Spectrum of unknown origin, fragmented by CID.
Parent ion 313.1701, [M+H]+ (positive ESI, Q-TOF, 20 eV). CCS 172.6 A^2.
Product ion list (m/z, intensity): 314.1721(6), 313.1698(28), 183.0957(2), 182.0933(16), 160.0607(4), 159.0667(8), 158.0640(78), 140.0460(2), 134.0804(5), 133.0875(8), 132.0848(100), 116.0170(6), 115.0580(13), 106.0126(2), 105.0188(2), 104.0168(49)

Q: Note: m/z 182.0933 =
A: C8H12N3O2+
Q: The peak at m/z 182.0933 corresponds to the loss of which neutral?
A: C6H13NS
Q: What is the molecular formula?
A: C14H24N4O2S
Q: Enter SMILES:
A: CC(C)c1noc(CCNC(=O)N2CCSCCC2C)n1
